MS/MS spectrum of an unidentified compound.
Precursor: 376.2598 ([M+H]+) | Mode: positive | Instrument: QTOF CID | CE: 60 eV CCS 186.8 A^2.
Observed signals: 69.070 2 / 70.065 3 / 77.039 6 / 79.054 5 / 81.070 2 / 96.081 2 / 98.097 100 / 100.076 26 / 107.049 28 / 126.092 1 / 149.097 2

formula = C21H33N3O3
groups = tertiary amine, urea, benzene ring, piperidine, morpholine
smiles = CC(C)Oc1cccc(CNC(=O)N2CCC(CN3CCOCC3)CC2)c1
